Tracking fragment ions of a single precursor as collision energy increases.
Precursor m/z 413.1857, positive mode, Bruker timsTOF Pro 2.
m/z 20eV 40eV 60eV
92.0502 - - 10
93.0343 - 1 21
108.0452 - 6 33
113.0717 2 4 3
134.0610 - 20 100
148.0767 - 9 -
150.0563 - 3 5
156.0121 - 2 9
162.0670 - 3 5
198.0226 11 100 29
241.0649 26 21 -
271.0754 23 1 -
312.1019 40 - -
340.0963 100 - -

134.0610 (C8H8NO+) becomes the base peak at high energy, while 340.0963 (C14H18N3O5S+) holds that role at low energy.
- What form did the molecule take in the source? [M+H]+
- Give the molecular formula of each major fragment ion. 340.0963 C14H18N3O5S+, 312.1019 C13H18N3O4S+, 271.0754 C11H15N2O4S+, 198.0226 C8H8NO3S+, 134.0610 C8H8NO+, 108.0452 C6H6NO+
- Write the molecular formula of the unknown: C18H28N4O5S
- What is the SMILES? CCN(CC)C(=O)CN(C)C(=O)CN(C)S(=O)(=O)c1ccc(NC(C)=O)cc1
